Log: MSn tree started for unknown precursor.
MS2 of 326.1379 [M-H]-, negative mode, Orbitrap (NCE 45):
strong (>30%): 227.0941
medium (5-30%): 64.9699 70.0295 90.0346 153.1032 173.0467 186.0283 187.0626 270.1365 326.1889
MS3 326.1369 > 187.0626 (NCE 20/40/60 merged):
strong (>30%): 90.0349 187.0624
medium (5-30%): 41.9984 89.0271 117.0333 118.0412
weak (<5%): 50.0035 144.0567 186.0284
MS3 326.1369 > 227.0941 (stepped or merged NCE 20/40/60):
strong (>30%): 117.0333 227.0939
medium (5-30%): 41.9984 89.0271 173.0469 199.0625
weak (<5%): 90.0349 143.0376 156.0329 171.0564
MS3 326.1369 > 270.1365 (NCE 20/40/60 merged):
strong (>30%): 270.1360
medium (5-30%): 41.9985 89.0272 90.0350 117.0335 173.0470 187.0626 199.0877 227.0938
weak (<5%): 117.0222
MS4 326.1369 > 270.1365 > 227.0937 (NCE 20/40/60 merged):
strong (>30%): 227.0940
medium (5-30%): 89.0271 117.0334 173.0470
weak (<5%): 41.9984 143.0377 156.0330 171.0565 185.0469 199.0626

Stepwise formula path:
C15H16N7O2- -(C6H9N3O)-> C9H7N4O-
C15H16N7O2- -(C3H5N3O)-> C12H11N4O-
C15H16N7O2- -(CN2O)-> C14H16N5O- -(C2H5N)-> C12H11N4O-
Formula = C15H17N7O2
Smiles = O=C(c1ccc2n[nH]nc2c1)N1CCCC(n2cc(CO)nn2)C1
